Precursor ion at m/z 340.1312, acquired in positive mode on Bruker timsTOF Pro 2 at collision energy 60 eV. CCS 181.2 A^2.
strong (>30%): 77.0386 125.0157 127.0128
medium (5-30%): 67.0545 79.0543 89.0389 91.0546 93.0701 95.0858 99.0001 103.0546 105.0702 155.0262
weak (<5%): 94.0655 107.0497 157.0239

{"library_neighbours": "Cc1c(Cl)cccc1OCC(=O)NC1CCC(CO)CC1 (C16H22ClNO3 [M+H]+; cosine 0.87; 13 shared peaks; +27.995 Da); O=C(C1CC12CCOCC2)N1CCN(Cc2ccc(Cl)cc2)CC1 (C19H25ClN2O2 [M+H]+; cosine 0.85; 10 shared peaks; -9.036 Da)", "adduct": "[M+H]+", "neutral_mass": "339.1237", "formula": "C17H22ClNO4", "diagnostic_ions": "125.0157 = chlorobenzyl, 77.0386 = phenyl", "groups": "amide, alcohol, benzene ring, aryl chloride", "smiles": "Cc1cc(Cl)ccc1OCC(=O)NC1CC(O)C12CCOCC2"}
